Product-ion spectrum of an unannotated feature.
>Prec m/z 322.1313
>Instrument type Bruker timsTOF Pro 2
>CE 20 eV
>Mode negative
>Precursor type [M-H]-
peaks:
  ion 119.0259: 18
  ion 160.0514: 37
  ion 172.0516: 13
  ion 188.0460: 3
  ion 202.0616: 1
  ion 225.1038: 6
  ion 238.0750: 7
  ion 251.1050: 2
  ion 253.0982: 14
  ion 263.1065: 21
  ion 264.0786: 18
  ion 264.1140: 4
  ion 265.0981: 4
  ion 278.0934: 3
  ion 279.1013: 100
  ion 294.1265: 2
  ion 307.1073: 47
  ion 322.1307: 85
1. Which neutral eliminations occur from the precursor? CH3 (a methyl radical) to 307.1073
2. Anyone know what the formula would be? C17H17N5O2
3. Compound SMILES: COc1ccc(NC(=O)c2cccc(C)c2)cc1-n1nnnc1C
